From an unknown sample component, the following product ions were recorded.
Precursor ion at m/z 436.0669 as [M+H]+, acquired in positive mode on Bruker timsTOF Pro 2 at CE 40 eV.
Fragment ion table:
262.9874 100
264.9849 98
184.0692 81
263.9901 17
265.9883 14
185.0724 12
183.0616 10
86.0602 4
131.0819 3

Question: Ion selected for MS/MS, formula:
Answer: C19H20BrFN3O3+
Question: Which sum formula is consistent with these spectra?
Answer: C19H19BrFN3O3
Question: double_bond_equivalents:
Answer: 11
Question: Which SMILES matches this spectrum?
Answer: NC(=O)C1CN(C(=O)NC(c2ccccc2)c2ccc(Br)cc2F)CCO1
